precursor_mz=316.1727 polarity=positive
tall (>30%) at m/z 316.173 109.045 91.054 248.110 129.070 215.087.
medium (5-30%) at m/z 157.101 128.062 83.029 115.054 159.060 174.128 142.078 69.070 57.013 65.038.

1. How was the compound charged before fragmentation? [M+H]+
2. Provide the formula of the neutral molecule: C19H25NOS
3. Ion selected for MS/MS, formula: C19H26NOS+
4. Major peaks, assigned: 248.110 C14H18NOS+, 129.070 C10H9+, 91.054 C7H7+
5. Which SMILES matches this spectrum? O=C(CSC1CCCC1)N1CC2(CC(c3ccccc3)C2)C1
6. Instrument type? Orbitrap ID-X, MSn scans merged into one pseudo-MS2
7. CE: merged NCE 15/20/30/40/60
